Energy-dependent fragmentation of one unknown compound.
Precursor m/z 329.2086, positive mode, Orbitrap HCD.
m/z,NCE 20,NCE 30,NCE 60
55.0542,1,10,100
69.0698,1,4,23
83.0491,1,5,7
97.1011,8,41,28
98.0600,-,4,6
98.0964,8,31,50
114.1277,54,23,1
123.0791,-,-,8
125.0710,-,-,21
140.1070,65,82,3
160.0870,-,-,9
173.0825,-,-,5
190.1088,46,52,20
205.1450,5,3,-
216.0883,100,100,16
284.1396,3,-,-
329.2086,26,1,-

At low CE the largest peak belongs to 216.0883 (C10H10N5O+); by high CE, 55.0542 (C4H7+) is largest.
Q: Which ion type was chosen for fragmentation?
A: [M+H]+
Q: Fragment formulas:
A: 216.0883 C10H10N5O+, 190.1088 C9H12N5+, 140.1070 C8H14NO+, 125.0710 C6H9N2O+, 114.1277 C7H16N+, 98.0964 C6H12N+, 97.1011 C7H13+, 69.0698 C5H9+
Q: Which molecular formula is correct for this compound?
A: C17H24N6O
Q: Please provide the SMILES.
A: Cc1cc(C)nc(-n2nccc2NC(=O)N2CC(C)CC2(C)C)n1
